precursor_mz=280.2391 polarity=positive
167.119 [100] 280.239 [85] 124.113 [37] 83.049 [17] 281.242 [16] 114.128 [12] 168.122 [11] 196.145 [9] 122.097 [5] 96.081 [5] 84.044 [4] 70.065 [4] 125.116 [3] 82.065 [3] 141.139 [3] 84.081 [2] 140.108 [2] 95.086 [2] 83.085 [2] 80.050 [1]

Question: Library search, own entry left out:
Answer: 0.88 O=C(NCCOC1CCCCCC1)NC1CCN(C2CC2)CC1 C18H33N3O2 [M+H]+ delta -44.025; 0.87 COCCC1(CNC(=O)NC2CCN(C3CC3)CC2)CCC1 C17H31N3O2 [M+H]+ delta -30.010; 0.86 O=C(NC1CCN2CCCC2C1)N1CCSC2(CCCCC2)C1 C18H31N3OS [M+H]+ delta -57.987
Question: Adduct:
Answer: [M+H]+
Question: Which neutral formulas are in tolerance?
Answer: C13H30FN3O2 (-1.4 ppm), C16H29N3O (+2.7 ppm), C9H26FN9 (+8.2 ppm)
Question: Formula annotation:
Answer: C16H29N3O
Question: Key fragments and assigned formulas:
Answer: 196.145 C10H18N3O+; 167.119 C9H15N2O+; 124.113 C8H14N+; 122.097 C8H12N+; 114.128 C7H16N+; 96.081 C6H10N+; 84.044 C4H6NO+; 83.049 C5H7O+
Question: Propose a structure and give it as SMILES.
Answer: C1CN(C2CC2)CCC1NC(=O)N1CC(C)(C)C1(C)C
Question: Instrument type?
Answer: Bruker timsTOF Pro 2
Question: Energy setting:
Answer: 20/40/60 eV combined
Question: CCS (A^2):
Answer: 170.0
